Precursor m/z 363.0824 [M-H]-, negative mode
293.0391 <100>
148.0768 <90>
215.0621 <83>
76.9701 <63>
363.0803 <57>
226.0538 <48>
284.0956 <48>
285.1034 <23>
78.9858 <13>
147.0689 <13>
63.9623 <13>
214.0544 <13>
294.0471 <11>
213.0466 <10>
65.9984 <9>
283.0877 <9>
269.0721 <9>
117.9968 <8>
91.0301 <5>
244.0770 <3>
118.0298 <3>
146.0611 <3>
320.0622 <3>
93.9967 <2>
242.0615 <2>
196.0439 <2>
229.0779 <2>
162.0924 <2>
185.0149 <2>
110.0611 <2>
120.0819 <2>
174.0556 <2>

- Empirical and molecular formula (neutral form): C17H17FN2O4S
- Write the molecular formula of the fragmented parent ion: C17H16FN2O4S-
- Identify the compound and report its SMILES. c1cc2c(cc1NS(C)(=O)=O)OC(C)(C)C(=O)N2c1ccc(F)cc1
- Which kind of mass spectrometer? Orbitrap ID-X
- Energy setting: NCE 45%
